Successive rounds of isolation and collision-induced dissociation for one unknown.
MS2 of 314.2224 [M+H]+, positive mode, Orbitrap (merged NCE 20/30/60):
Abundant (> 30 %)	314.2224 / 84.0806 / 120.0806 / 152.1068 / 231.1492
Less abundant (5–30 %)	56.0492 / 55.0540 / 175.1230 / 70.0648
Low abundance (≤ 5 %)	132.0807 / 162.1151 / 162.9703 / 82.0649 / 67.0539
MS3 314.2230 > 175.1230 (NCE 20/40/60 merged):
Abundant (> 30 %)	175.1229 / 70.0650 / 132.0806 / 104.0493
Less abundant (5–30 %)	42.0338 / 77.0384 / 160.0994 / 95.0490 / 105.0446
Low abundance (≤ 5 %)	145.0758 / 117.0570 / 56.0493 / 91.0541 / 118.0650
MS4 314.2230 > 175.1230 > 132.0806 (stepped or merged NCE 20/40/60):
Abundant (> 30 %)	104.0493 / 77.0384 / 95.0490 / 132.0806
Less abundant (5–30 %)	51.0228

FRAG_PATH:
C19H28N3O+ -(C8H13NO)-> C11H15N2+ -(C2H5N)-> C9H10N+
Which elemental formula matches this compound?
C19H27N3O
Which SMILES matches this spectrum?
N1CCC(OCC#CCN2CCN(c3ccccc3)CC2)CC1
Name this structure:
1-phenyl-4-[4-(piperidin-4-yloxy)but-2-yn-1-yl]piperazine
